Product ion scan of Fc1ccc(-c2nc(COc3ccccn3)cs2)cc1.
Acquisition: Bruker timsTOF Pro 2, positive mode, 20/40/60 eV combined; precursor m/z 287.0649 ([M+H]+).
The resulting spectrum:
70.995   19
122.041   13
165.017   2
192.028   100 C10H7FNS+
194.024   6
287.065   18 C15H12FN2OS+
Ion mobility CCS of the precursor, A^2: 159.1
